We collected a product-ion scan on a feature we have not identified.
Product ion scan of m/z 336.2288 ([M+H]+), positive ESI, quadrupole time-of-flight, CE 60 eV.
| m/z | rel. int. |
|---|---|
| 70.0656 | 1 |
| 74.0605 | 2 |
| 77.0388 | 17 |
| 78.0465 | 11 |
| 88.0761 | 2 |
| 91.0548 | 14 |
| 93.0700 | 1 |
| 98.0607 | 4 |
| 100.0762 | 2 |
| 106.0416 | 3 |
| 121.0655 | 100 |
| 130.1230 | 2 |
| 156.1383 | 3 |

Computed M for [M+H]+: 336.2288 - 1.0073 = 335.2215
16 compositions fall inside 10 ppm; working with C18H29N3O3 (+1.9 ppm; RDBE 6).
Fragment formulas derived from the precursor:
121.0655 C8H9O+, loss of C10H21N3O2; methoxybenzyl
98.0607 C5H8NO+, loss of C13H22N2O2
91.0548 C7H7+, loss of C11H23N3O3; benzyl/tropylium
78.0465 C6H6+, loss of C12H24N3O3
77.0388 C6H5+, loss of C12H25N3O3; phenyl
Bond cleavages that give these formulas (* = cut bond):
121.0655 *Cc1ccc(OC)cc1
91.0548 *Cc1ccc(*)cc1
78.0465 *c1ccc(*)cc1
77.0388 *c1ccc(*)cc1
Answer: C18H29N3O3, COc1ccc(CNC(=O)NCC2CN(CC(C)C)CCO2)cc1
